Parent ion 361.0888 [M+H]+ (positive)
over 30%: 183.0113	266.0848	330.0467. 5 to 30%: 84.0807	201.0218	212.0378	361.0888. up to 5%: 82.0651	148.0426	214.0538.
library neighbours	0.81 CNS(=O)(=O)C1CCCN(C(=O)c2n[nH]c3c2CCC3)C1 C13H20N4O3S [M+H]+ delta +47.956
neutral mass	360.0814
candidate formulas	C14H20N2O5S2 (+0.4 ppm), C23H9FN4 (+1.1 ppm), C15H22ClN2O2PS (-3.6 ppm); 64 CHNOPSFCl formulas within 5 ppm
formula	C14H20N2O5S2
groups	sulfonamide, benzene ring, piperidine
smiles	CNS(=O)(=O)C1CCN(S(=O)(=O)c2cccc3c2OCC3)CC1
instrument	Orbitrap ID-X
collision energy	NCE 15%
